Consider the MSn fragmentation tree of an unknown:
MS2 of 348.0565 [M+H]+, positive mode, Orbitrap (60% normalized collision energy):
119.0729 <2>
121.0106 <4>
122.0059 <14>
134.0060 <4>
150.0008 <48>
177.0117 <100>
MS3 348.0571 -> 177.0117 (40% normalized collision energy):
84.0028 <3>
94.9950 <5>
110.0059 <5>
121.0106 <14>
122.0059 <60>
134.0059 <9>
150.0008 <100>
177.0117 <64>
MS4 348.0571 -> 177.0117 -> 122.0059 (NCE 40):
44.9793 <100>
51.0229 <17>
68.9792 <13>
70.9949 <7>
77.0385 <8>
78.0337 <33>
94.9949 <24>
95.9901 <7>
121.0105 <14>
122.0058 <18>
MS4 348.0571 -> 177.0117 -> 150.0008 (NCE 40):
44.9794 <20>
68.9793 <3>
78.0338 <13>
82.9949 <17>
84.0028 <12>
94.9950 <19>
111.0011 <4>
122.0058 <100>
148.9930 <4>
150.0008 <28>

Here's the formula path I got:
C16H15ClN3O2S+ -(C8H10ClNO)-> C8H5N2OS+ -(C2HNO)-> C6H4NS+
C16H15ClN3O2S+ -(C8H10ClNO)-> C8H5N2OS+ -(CHN)-> C7H4NOS+
Question: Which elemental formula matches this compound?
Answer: C16H14ClN3O2S
Question: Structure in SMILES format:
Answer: O=C(NCC(O)c1cccc(Cl)c1)c1cn[nH]c1-c1ccsc1
